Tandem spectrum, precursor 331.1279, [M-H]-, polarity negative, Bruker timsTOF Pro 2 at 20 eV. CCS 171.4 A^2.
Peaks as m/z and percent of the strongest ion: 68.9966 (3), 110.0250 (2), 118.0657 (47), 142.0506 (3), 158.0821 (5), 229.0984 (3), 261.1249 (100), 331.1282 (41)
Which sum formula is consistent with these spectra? C15H19F3N2O3. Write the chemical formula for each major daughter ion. 261.1249 C14H17N2O3-; 118.0657 C8H8N-. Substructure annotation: methoxy; urea; benzene ring; trifluoromethyl. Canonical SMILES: COC1COCC1NC(=O)NC(C)(c1ccccc1)C(F)(F)F.
